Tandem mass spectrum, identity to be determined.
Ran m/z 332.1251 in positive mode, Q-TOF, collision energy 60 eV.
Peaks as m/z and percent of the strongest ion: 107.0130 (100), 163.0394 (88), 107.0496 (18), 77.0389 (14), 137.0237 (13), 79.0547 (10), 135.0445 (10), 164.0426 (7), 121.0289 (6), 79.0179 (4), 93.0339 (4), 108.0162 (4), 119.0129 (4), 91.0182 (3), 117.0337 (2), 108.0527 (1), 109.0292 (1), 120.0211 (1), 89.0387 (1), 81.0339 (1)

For [M+H]+ the neutral molecule weighs 332.1251 - 1.0073 = 331.1178.
56 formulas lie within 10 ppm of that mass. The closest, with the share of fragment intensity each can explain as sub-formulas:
C13H18FN3O6 -0.4 ppm, 100%
C16H17N3O5 +3.0 ppm, 100%
C14H14FN7O2 -4.5 ppm, 100%
C11H18ClN7O3 +5.6 ppm, 100%
C10H18N7O4P +6.1 ppm, 100%
Candidate C16H17N3O5 preferred (+3.0 ppm, RDBE 10); candidates such as C13H18FN3O6 achieve the same coverage only with more heteroatom kinds.
Consistent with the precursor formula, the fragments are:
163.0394 C9H7O3+, loss of C7H11N3O2
137.0237 C7H5O3+, loss of C9H13N3O2
135.0445 C8H7O2+, loss of C8H11N3O3
107.0496 C7H7O+, loss of C9H11N3O4
107.0130 C6H3O2+, loss of C10H15N3O3
79.0547 C6H7+, loss of C10H11N3O5
77.0389 C6H5+, loss of C10H13N3O5; phenyl
Candidate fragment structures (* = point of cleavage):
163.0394 *C(=O)c1cccc2c1OCCO2
135.0445 *c1cccc2c1OCCO2
Name: 4-(2,3-dihydro-1,4-benzodioxine-5-carbonyl)-3-(5-methyl-1,3,4-oxadiazol-2-yl)morpholine; Formula: C16H17N3O5; SMILES: Cc1nnc(C2COCCN2C(=O)c2cccc3c2OCCO3)o1
